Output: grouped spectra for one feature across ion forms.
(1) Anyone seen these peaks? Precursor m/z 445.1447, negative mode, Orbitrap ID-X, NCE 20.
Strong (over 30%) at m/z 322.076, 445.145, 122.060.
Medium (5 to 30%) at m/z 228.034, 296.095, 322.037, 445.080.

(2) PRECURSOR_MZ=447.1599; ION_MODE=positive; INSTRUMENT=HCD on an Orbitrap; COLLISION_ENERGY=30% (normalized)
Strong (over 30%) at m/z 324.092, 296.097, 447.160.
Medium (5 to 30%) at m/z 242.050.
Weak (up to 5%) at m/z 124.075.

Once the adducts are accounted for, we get 446.1520 from 445.1447 as [M-H]-; 446.1526 from 447.1599 as [M+H]+.
{"formula": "C23H22N6O2S", "fragments": "from the [M+H]+ precursor, 324.092 C16H14N5OS+, 296.097 C15H14N5S+, 242.050 C11H8N5S+", "name": "N-(3-METHOXYPHENYL)-1-[5-(PYRIMIDIN-5-YL)-[1,3]THIAZOLO[5,4-B]PYRIDIN-2-YL]PIPERIDINE-4-CARBOXAMIDE", "smiles": "COc1cccc(NC(=O)C2CCN(c3nc4ccc(-c5cncnc5)nc4s3)CC2)c1"}
